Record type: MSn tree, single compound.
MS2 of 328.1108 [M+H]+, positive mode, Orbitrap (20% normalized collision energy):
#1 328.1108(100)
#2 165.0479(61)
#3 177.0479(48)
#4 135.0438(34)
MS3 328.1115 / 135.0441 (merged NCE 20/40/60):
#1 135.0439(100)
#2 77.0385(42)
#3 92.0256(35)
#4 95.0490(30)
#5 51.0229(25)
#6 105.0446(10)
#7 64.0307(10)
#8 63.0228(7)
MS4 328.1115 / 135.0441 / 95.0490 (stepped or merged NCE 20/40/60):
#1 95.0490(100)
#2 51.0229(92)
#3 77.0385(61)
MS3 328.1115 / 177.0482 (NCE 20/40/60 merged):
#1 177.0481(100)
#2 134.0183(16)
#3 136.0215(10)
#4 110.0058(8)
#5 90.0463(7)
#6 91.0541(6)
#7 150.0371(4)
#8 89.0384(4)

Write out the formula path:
C17H18N3O2S+, minus C9H11N3S gives C8H7O2+, minus C2O gives C6H7O+
C17H18N3O2S+, minus C8H9NO2 gives C9H9N2S+
Q: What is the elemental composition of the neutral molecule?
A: C17H17N3O2S
Q: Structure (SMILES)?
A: c1(CNC(=O)c2ccccc2OC)cc(-c2cccs2)nn1C
